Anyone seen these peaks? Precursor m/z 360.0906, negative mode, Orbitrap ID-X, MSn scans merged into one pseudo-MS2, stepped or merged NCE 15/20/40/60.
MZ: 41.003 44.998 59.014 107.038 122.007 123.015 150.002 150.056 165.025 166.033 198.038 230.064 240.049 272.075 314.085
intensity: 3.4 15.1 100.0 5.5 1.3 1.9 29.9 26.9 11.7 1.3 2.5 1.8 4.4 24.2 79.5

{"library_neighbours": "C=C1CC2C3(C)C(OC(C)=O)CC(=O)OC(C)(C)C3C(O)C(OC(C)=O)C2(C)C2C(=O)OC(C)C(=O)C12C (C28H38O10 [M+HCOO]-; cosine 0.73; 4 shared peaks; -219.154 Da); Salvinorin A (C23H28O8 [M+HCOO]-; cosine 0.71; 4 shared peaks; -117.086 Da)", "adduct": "[M+HCOO]-", "neutral_mass": "315.0929", "formula": "C17H17NO3S", "diagnostic_ions": "59.014 = acetate or sugar cross-ring ion", "smiles": "CC(=O)Nc1ccc(Sc2ccccc2COC(C)=O)cc1"}
